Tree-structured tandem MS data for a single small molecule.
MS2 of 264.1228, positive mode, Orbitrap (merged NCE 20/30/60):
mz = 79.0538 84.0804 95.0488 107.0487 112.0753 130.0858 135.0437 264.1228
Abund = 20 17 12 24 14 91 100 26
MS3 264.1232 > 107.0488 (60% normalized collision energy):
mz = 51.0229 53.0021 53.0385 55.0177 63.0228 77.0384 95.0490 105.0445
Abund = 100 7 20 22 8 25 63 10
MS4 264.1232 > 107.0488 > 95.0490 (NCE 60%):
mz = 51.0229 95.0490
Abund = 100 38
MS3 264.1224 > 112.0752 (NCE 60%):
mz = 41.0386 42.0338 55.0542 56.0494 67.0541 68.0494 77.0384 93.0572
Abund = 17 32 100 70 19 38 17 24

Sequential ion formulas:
C14H18NO4+ -(C7H11NO3)-> C7H7O+ -(C)-> C6H7O+
C14H18NO4+ -(C8H8O3)-> C6H10NO+
1. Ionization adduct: [M+H]+
2. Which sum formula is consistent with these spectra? C14H17NO4
3. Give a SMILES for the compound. C1(C(=O)O)CCN(C(=O)c2cc(C)ccc2O)CC1
